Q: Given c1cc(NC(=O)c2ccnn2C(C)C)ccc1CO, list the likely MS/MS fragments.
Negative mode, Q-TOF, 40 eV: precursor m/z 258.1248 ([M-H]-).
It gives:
67.0312: 0.690 C3H3N2- / 82.0671: 0.171 / 92.0531: 0.028 / 118.0304: 1.000 C7H4NO- / 120.0443: 0.032 C7H6NO-
148.0405: 0.036 C8H6NO2-
